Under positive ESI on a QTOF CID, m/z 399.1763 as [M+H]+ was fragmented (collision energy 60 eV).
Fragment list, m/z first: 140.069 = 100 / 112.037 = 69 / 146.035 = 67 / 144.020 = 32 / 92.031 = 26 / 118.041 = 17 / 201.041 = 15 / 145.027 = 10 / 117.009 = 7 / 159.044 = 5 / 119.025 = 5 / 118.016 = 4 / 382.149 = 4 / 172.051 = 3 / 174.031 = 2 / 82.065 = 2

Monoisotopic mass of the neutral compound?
398.1678
Report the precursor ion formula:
C17H22F3N6O2+
Proposed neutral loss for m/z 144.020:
C10H20F3N3O
Suggest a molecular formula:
C17H21F3N6O2
What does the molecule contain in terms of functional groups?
amide, tertiary amine, pyrrolidine, pyrazole, pyrimidine, trifluoromethyl
Identify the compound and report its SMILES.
CCN(CC1CCN(C(=O)c2ccnc3c(C(N)=O)cnn23)C1)CC(F)(F)F
What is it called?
7-(3-{[ethyl(2,2,2-trifluoroethyl)amino]methyl}pyrrolidine-1-carbonyl)pyrazolo[1,5-a]pyrimidine-3-carboxamide
